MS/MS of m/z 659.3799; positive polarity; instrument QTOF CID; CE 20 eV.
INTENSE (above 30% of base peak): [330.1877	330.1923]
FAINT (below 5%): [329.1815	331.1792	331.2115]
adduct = [2M+H]+
formula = C17H23N5O2
precursor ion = C34H47N10O4+
fragments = 330.1923 C17H24N5O2+
